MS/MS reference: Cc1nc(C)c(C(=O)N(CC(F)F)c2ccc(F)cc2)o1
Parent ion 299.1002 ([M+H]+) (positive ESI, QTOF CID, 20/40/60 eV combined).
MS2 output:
**above 30% of base peak** 299.101 [C14H14F3N2O2+]
**5-30%** 122.041, 148.056
**below 5%** 97.052 [C5H7NO+], 135.048 [C8H6FN+], 168.063, 175.043, 192.069
